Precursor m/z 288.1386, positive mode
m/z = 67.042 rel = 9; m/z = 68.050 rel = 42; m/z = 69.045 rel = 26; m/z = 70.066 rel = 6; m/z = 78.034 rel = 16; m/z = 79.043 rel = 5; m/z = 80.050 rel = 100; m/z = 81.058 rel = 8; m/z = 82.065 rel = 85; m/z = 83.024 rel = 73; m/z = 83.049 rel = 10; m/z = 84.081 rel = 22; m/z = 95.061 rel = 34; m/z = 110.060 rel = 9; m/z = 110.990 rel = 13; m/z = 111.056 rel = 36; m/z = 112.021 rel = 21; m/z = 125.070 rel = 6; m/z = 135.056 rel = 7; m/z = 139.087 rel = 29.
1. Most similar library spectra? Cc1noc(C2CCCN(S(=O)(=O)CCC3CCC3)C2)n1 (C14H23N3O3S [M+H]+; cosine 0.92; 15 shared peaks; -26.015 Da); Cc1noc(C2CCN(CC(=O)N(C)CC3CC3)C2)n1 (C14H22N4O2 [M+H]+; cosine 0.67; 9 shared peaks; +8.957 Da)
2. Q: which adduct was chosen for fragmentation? [M+H]+
3. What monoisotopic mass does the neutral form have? 287.1304
4. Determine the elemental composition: C12H21N3O3S
5. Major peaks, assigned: 139.087 C7H11N2O+; 111.056 C5H7N2O+; 95.061 C5H7N2+; 83.024 C3H3N2O+; 82.065 C5H8N+; 80.050 C5H6N+; 69.045 C3H5N2+; 68.050 C4H6N+
6. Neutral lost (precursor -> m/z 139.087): C5H11NO2S
7. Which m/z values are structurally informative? 84.081 = tetrahydropyridinium (piperidine type)
8. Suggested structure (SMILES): CCCCS(=O)(=O)N1CCCC(c2nc(C)no2)C1
9. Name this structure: 1-(butane-1-sulfonyl)-3-(3-methyl-1,2,4-oxadiazol-5-yl)piperidine
10. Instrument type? Bruker timsTOF Pro 2
11. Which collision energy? 60 eV
12. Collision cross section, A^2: 161.5
